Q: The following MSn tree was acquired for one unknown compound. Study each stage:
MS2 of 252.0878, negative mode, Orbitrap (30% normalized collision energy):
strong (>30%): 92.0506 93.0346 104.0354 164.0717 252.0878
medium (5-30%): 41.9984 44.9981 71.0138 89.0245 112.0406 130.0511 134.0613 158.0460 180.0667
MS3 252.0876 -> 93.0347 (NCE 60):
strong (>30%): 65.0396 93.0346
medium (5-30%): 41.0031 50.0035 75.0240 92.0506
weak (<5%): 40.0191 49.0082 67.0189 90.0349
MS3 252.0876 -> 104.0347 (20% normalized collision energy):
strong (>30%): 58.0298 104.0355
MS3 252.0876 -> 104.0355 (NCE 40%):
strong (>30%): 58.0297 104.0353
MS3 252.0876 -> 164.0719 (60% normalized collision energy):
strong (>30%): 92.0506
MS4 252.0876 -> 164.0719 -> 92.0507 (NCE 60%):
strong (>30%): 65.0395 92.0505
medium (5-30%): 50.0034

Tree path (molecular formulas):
C12H14NO5- -(C6H9NO4)-> C6H5O-
C12H14NO5- -(C9H8O2)-> C3H6NO3-
C12H14NO5- -(C9H8O2)-> C3H6NO3-
C12H14NO5- -(C3H4O3)-> C9H10NO2-
Question: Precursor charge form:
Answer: [M-H]-
Question: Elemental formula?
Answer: C12H15NO5
Question: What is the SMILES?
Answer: CC(Oc1ccccc1)C(=O)NCC(O)C(=O)O
